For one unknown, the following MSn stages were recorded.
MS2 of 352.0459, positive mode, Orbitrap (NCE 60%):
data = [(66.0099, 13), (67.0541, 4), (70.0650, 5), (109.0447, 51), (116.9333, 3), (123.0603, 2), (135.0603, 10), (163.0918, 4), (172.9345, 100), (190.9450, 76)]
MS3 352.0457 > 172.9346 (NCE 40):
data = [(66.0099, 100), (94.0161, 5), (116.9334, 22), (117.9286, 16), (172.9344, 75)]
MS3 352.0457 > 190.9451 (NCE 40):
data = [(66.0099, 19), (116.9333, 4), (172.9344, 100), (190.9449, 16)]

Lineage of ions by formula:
C15H16BrFN3O+ -(C11H14FN)-> C4H2BrN2O+
How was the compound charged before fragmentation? [M+H]+. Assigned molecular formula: C15H15BrFN3O. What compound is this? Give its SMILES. O=C(c1[nH]ncc1Br)N1CCCC1Cc1cccc(F)c1.
